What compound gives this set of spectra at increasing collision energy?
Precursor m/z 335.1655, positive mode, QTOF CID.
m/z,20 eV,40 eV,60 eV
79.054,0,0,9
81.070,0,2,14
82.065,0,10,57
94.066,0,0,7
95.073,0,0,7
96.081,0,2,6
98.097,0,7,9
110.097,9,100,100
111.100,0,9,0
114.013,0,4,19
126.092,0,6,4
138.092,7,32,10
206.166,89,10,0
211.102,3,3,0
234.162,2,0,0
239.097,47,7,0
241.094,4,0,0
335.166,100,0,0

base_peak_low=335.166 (C15H23N6OS+); base_peak_high=110.097 (C7H12N+)
Question: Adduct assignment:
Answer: [M+H]+
Question: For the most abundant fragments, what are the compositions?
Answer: 239.097 C10H15N4OS+; 206.166 C12H20N3+; 138.092 C8H12NO+; 114.013 C3H4N3S+; 110.097 C7H12N+; 82.065 C5H8N+; 81.070 C6H9+
Question: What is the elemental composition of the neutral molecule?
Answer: C15H22N6OS
Question: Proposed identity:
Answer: 2-{2-[(3,5-dimethyl-1H-pyrazol-1-yl)methyl]piperidin-1-yl}-N-(1,3,4-thiadiazol-2-yl)acetamide
Question: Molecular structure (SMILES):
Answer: Cc1cc(C)n(CC2CCCCN2CC(=O)Nc2nncs2)n1
